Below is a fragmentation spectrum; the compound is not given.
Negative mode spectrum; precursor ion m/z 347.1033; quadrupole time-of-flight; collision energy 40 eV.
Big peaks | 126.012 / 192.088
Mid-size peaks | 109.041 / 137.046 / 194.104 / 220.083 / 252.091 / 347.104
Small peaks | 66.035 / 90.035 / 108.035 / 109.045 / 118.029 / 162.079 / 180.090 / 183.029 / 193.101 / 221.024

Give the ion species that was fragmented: [M-H]-
So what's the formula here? C15H17ClN6O2
What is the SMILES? O=C(CN1CCN(C(=O)c2c[nH]nn2)CC1)Nc1ccccc1Cl
